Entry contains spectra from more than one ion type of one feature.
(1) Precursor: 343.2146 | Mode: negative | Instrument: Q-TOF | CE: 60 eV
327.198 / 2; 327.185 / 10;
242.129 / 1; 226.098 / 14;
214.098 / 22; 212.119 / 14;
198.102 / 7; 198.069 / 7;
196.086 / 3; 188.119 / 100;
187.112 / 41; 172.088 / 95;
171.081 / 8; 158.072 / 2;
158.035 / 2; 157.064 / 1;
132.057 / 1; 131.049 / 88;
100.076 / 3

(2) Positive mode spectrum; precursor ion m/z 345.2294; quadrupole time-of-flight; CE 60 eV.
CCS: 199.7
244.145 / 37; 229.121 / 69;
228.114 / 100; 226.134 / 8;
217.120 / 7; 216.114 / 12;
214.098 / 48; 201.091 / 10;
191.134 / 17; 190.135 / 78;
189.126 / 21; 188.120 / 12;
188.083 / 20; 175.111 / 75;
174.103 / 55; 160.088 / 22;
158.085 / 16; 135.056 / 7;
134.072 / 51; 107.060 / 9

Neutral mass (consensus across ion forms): 344.2219 from 343.2146 as [M-H]-, 344.2221 from 345.2294 as [M+H]+
1. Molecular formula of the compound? C19H28N4O2
2. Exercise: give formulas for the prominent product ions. from the [M-H]- precursor, 226.098 C13H12N3O-, 214.098 C12H12N3O-, 212.119 C13H14N3-, 188.119 C11H14N3-, 172.088 C10H10N3-
3. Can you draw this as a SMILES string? CC(C)(C)C(=O)NCCC(=O)Nc1ccc2[nH]c(C(C)(C)C)nc2c1
